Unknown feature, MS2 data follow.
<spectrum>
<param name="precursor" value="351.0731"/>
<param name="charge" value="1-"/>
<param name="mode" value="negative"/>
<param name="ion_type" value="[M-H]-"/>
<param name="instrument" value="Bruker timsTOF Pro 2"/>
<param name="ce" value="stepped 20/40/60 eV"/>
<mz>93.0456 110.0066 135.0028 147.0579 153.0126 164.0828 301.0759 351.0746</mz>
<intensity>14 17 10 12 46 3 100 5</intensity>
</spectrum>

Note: [M-H]- assumed; M = 351.0731 + 1.0073 = 352.0804 Da.
123 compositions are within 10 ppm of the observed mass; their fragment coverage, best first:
C15H14F2N4O2S -0.5 ppm, 100%
C14H16ClF3N2O3 +0.6 ppm, 100%
C15H20ClF2O3P -0.8 ppm, 100%
C12H12F4N4O4 +2.6 ppm, 100%
C10H12N10O3S -3.1 ppm, 100%
C15H14F2N4O2S or C12H12F4N4O4? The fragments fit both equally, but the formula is C15H14F2N4O2S (-0.5 ppm, RDBE 10).
Given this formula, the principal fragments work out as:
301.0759 C14H13N4O2S-, loss of CF2
164.0828 C8H10N3O-, loss of C7H3F2NOS
153.0126 C6H5N2OS-, loss of C9H8F2N2O
135.0028 C6H3N2S-, loss of C9H10F2N2O2
110.0066 C5H4NS-, loss of C10H9F2N3O2
93.0456 C5H5N2-, loss of C10H8F2N2O2S
Fragmentation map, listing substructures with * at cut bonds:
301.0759 *Sc1ncccc1C(=O)NCCC(=O)Nc1ccncc1
164.0828 *NCCC(=O)Nc1ccncc1
153.0126 *NC(=O)c1cccnc1S*
110.0066 *Sc1ncccc1*
With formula C15H14F2N4O2S, the structure that explains the spectrum is O=C(CCNC(=O)c1cccnc1SC(F)F)Nc1ccncc1.
Similar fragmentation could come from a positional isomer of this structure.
